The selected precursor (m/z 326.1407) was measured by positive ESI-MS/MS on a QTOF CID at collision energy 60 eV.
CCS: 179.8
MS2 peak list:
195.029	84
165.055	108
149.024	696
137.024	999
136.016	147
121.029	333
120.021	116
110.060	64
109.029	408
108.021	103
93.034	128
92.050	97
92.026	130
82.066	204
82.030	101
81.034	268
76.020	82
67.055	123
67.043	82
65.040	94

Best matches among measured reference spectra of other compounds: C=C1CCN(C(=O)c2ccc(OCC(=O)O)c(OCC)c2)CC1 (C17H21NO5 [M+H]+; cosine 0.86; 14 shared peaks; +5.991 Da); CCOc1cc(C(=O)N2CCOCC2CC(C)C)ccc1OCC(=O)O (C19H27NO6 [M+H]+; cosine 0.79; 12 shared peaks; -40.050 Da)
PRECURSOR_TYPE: [M+H]+
What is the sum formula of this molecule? C16H20FNO5
SMILES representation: CCOc1cc(C(=O)N2CC(C)C(F)C2)ccc1OCC(=O)O
